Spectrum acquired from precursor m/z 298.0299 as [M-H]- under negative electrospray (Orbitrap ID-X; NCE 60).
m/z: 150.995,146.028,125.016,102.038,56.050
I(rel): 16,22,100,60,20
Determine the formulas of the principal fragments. 150.995 C8H4ClO-, 146.028 C5H8NO2S-, 125.016 C7H6Cl-, 102.038 C4H8NS-, 56.050 C3H6N-
Which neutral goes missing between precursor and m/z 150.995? C5H9NO2S
Predicted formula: C13H14ClNO3S
What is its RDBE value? 7
Deduced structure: O=C(Cc1ccc(Cl)cc1)NC1(C(=O)O)CCSC1
